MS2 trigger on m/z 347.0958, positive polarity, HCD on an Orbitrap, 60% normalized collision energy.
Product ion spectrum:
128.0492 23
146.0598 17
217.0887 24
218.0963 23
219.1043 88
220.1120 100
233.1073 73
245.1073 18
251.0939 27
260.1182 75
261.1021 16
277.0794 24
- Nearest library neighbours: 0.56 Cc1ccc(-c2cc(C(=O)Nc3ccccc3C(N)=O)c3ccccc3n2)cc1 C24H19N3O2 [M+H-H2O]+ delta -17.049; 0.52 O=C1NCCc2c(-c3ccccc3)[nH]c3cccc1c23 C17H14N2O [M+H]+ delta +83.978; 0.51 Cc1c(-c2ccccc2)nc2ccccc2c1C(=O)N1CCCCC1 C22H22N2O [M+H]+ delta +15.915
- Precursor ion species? [M+H]+
- Which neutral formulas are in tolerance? C17H16FN2O3P (+0.8 ppm), C19H14N4OS (-0.9 ppm), C9H20FN4O5PS (+2.7 ppm), C12H11FN10S (+3.6 ppm), C13H16ClF5N2O (+4.0 ppm); 49 CHNOPSFCl formulas within 5 ppm
- Chemical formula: C19H14N4OS
- Report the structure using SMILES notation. Cc1ccccc1-c1cc(C(=O)Nc2nncs2)c2ccccc2n1
